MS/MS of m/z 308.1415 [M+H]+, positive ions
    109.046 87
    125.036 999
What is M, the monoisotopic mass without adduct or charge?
307.1332
Which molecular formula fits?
C15H18FN3O3
Determine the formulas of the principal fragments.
109.046 C7H6F+
List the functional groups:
amide; alcohol; benzene ring; pyrazole; aryl fluoride
SMILES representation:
Cn1nc(C(=O)NC(C)(CO)Cc2ccccc2F)cc1O
MS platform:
Bruker timsTOF Pro 2
Collision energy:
40 eV
CCS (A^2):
168.6
